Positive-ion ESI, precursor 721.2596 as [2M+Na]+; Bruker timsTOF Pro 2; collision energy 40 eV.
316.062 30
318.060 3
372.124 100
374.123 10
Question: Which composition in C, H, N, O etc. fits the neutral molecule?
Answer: C18H23NO4S
Question: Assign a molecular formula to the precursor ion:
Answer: C36H46N2NaO8S2+
Question: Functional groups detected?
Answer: amide; sulfone; benzene ring
Question: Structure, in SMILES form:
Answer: CC(C)(C)S(=O)(=O)CCNC(=O)COc1ccc2ccccc2c1
